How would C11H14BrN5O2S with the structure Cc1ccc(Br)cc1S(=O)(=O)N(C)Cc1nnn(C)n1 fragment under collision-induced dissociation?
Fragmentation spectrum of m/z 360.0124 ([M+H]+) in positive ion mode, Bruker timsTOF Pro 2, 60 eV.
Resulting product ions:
m/z 89.0391,"0.608"; 90.0470,"1.000"; 98.0589,"0.199"; 168.9652,"0.728".
CCS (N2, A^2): 170.9
